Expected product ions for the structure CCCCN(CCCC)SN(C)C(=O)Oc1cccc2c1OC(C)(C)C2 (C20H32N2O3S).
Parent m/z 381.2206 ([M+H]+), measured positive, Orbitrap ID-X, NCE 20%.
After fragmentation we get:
dominant [over 30%]: 118.0682 [C5H12NS+] 128.1431 [C8H18N+] 160.1154 [C8H18NS+]. intermediate [5 to 30%]: 76.0211 79.0208 165.0910 [C10H13O2+] 195.0479 222.1134 [C12H16NO3+].
